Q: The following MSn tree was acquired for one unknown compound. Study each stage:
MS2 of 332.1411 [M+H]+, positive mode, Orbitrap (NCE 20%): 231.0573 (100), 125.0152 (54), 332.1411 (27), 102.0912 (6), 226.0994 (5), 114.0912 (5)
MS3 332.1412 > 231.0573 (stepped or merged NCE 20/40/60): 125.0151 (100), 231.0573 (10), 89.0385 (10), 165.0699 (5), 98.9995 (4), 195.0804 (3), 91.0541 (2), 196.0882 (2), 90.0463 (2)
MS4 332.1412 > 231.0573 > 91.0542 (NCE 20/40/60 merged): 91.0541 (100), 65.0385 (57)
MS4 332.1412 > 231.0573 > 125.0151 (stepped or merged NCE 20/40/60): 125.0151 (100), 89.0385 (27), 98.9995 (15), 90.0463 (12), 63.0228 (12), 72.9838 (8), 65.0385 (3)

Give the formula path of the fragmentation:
C19H23ClNO2+ -(C5H11NO)-> C14H12ClO+ -(C7H5ClO)-> C7H7+
C19H23ClNO2+ -(C5H11NO)-> C14H12ClO+ -(C7H6O)-> C7H6Cl+
1. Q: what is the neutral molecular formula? C19H22ClNO2
2. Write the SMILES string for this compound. c1ccc(OCc2ccc(Cl)cc2)c(CNCC2CCCO2)c1
